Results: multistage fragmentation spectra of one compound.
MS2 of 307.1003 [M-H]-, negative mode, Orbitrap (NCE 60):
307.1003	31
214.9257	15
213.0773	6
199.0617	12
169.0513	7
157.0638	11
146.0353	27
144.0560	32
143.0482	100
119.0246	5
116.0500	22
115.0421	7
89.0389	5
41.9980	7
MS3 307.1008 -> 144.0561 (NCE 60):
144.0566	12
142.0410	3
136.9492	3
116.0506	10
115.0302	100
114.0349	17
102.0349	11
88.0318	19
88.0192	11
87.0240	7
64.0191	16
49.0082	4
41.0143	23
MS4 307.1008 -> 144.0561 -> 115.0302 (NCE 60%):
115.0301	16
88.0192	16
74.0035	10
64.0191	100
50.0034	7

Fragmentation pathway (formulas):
C14H13F2N4O2- -(C6H7F2NO2)-> C8H6N3- -(CH3N)-> C7H3N2-
Q: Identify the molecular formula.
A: C14H14F2N4O2
Q: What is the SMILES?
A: O=C(c1ccc(-c2ncn[nH]2)cc1)N1CCOC(C(F)F)C1
